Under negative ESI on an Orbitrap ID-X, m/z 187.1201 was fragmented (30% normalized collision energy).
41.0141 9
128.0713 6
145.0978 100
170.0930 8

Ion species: [M-H]-. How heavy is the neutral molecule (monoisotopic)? 188.1273. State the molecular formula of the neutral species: C7H16N4O2. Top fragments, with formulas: 170.0930 C7H12N3O2-, 128.0713 C6H10NO2-, 41.0141 CHN2-. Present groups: carboxylic acid, primary amine, guanidine. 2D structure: NC(N)=NCCCCC(N)C(=O)O. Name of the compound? L-Homoarginine.
